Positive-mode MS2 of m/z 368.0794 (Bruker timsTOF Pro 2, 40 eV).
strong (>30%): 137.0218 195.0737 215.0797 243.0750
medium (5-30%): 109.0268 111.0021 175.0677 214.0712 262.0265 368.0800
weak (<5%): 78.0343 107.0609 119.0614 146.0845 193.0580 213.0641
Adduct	[M+H]+
Formula	C15H12F3N5OS
Groups	pyridine, pyrrolidine, trifluoromethyl
Smiles	FC(F)(F)C1(c2nc(-c3ccsn3)no2)CCN(c2ccccn2)C1
